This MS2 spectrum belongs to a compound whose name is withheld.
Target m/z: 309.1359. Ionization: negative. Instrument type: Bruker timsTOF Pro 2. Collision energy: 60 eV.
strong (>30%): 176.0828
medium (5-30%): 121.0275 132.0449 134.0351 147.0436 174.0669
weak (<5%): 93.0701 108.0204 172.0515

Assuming [M-H]-, subtracting the adduct gives 309.1359 + 1.0073 = 310.1432 Da for the neutral.
Accurate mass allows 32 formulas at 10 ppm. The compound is C17H18N4O2 (+0.6 ppm, 11 rings plus double bonds).
Here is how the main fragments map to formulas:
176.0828 C9H10N3O-, loss of C8H7NO
134.0351 C6H4N3O-, loss of C11H13NO
132.0449 C8H6NO-, loss of C9H11N3O
Candidate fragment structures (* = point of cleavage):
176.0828 *C(=O)Nc1cc(C2CCCC2)[nH]n1
132.0449 *c1cc2nc(C)ccc2o1
The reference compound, Cc1ccc2oc(C(=O)Nc3cc(C4CCCC4)[nH]n3)cc2n1, has the formula C17H18N4O2.
